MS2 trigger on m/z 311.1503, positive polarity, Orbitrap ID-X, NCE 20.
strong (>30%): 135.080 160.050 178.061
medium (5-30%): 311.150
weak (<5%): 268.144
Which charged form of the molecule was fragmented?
[M+H]+
Top-ranked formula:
C17H18N4O2
Candidate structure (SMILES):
COc1cc(C)cc(CNC(=O)c2cnn3ccc(C)nc23)c1
